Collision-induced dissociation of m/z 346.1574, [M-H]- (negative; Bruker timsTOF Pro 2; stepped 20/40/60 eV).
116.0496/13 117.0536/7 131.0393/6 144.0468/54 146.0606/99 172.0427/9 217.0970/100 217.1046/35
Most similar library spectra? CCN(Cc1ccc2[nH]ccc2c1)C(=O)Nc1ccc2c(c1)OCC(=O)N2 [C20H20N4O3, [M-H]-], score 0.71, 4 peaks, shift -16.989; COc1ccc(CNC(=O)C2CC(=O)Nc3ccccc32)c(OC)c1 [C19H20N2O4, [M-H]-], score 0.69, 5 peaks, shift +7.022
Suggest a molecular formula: C21H21N3O2
Key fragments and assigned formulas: 146.0606 C9H8NO-, 144.0468 C9H6NO-, 116.0496 C8H6N-
Assigned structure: CCN(Cc1c[nH]c2ccccc12)C(=O)CC1C(=O)Nc2ccccc21
Putative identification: N-ethyl-N-[(1H-indol-3-yl)methyl]-2-(2-oxo-2,3-dihydro-1H-indol-3-yl)acetamide
